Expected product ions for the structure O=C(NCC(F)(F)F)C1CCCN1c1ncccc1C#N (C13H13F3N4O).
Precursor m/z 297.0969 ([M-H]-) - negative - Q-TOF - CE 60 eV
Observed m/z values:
**INTENSE [>30%]** 68.996 [CF3-], 103.995 [C3F2NO-], 117.046, 118.041 [C6H4N3-]
**MODERATE [5-30%]** 78.035 [C5H4N-], 144.058, 145.039, 145.074 [C9H9N2-]
